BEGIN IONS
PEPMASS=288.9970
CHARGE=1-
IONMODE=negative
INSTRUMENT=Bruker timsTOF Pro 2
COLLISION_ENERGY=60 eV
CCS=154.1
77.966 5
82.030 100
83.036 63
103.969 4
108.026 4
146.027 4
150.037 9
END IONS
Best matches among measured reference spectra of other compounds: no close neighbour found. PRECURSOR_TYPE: [M-H]-. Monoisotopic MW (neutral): 290.0041. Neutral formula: C9H8ClFN4O2S. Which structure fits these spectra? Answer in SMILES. Cc1cc(S(=O)(=O)Nc2nnc[nH]2)c(Cl)cc1F.
